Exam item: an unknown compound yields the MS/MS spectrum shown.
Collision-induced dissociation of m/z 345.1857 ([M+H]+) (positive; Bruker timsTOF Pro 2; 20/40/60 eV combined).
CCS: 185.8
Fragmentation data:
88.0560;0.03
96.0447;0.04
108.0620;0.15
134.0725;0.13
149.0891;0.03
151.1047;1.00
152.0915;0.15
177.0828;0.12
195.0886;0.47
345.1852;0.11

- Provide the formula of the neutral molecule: C14H22F2N6O2
- Detected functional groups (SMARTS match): tertiary amine, urea, piperazine
- Putative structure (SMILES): C1CN(CC(F)F)CCN1C(=O)NCc1nnc(C2CCCO2)[nH]1
